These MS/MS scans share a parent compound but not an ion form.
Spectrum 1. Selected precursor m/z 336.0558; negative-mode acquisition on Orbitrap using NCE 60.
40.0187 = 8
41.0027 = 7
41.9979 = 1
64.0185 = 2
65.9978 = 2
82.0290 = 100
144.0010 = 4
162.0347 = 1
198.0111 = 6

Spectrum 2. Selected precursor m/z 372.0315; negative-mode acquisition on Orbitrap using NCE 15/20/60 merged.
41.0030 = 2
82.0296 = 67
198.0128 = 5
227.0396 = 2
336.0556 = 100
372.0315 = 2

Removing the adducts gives 337.0631 from 336.0558 as [M-H]-; 337.0621 from 372.0315 as [M+Cl]-.
- Best-fit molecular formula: C15H13ClFN3O3
- Annotate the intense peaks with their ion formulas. from the [M+Cl]- precursor, 336.0556 C15H12ClFN3O3-, 198.0128 C9H6ClFNO-, 82.0296 C4H4NO-
- Canonical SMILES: Cc1cc(C(=O)N2CC(C(=O)Nc3ccc(F)c(Cl)c3)C2)no1
